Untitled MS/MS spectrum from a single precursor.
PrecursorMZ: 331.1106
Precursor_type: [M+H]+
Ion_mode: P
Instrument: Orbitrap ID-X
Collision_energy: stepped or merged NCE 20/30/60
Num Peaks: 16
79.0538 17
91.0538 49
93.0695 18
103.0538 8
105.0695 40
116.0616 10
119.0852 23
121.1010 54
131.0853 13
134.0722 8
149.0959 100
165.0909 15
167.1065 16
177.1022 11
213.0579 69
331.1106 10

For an [M+H]+ ion, the uncharged species has mass 331.1106 - 1.0073 = 330.1033 Da.
Of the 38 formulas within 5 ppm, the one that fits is C17H18N2O3S (-1.5 ppm, RDBE 10).
Top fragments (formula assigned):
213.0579 C10H13O3S+, loss of C7H6N2
149.0959 C10H13O+, loss of C7H6N2O2S
121.1010 C9H13+, loss of C8H6N2O3S
119.0852 C9H11+, loss of C8H8N2O3S
105.0695 C8H9+, loss of C9H10N2O3S
Give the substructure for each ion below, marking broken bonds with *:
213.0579 *S(=O)(=O)c1cc(C)c(OC)c(C)c1C
149.0959 *c1cc(C)c(OC)c(C)c1C
121.1010 *c1cc(C)c(*)c(C)c1C
119.0852 *c1cc(C)c(*)c(C)c1C
What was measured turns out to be COc1c(C)cc(S(=O)(=O)n2cnc3ccccc32)c(C)c1C, i.e. C17H18N2O3S.
